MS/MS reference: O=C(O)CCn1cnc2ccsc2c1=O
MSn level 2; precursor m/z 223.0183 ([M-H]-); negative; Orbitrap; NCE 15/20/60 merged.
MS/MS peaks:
Large (> 30 %): m/z 150.997
Medium (5–30 %): m/z 81.975 / 107.991
Small (≤ 5 %): m/z 41.998 / 223.018
